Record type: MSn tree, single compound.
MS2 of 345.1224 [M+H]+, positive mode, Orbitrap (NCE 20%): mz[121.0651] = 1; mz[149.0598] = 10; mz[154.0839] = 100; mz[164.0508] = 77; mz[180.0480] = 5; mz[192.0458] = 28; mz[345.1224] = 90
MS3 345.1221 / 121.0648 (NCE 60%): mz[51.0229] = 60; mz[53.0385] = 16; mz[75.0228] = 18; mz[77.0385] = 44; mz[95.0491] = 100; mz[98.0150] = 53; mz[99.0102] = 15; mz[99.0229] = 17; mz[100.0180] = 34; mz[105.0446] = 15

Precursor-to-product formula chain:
C16H17F4N2O2+, minus C8H8F4N2O gives C8H9O+
formula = C16H16F4N2O2
smiles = O=C1Nc2ccc(F)cc2C1CC(=O)N1CCCC(C(F)(F)F)C1
